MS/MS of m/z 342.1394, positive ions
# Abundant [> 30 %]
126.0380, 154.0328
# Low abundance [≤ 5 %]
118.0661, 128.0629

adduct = [M+H]+
formula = C17H19N5OS
fragments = 154.0328 C7H8NOS+, 126.0380 C6H8NS+, 118.0661 C8H8N+
smiles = CCCc1ncc(C(=O)NCc2ccccc2Cn2cncn2)s1
instrument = Bruker timsTOF Pro 2
collision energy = 40 eV
